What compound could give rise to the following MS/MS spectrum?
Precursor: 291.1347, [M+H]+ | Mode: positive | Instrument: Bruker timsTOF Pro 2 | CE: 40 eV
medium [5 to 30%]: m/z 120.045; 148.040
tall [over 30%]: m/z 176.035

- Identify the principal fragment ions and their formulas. 176.035 C9H6NO3+, 148.040 C8H6NO2+, 120.045 C7H6NO+
- Peak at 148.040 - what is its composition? C8H6NO2+
- Give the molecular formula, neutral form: C15H18N2O4
- What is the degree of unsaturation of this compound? 8
- Tentative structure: Cn1c(=O)oc2c(C(=O)NCC3CCCOC3)cccc21
- Identify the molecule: 3-methyl-N-[(oxan-3-yl)methyl]-2-oxo-2,3-dihydro-1,3-benzoxazole-7-carboxamide
